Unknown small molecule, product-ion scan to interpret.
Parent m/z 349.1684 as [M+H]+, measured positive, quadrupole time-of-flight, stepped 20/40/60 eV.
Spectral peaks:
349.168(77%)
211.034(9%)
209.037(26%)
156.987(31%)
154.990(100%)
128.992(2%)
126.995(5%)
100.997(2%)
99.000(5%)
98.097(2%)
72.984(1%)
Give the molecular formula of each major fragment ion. 209.037 C11H10ClO2+, 154.990 C7H4ClO2+, 126.995 C6H4ClO+. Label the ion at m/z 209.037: C11H10ClO2+. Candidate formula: C19H25ClN2O2. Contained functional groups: amide; tertiary amine; benzene ring; pyrrolidine; aryl chloride. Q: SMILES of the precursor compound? CN1C2CCC1CN(C(=O)c1ccc(OC3CCC3)cc1Cl)CC2.
